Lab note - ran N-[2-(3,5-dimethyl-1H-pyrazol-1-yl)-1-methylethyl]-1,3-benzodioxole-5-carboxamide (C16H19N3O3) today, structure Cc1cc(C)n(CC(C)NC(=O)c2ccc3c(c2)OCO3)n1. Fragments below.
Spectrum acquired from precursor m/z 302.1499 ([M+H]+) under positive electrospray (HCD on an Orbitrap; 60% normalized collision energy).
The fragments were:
major [>30%]:
149.023 [C8H5O3+]
moderate [5-30%]:
206.081 [C11H12NO3+],121.028 [C7H5O2+]
minor [<5%]:
139.039,65.038 [C5H5+]
